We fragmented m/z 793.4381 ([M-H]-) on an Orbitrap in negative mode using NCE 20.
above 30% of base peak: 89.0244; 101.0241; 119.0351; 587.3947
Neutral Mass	794.4453
Formula	C42H66O14
Precursor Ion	C42H65O14-
Fragments	587.3947 C35H55O7-; 101.0241 C4H5O3-; 89.0244 C3H5O3-
Class	Lipids and lipid-like molecules > Prenol lipids > Terpene glycosides
Smiles	CC1OC(OC2CCC3(C)C(CCC4(C)C3CC=C3C5CC(C)(C)CCC5(C(=O)OC5OC(CO)C(O)C(O)C5O)CCC34C(=O)O)C2(C)C)C(O)C(O)C1O
